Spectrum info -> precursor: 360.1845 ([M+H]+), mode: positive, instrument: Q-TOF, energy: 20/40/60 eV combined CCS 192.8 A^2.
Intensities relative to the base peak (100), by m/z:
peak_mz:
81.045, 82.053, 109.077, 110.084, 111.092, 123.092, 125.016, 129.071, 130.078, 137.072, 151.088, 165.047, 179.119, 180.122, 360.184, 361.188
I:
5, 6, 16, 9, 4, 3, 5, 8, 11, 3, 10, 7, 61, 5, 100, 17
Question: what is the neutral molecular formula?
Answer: C20H26ClN3O
Question: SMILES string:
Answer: CCn1ccnc1C1OCCCC1NC1CC(c2ccc(Cl)cc2)C1
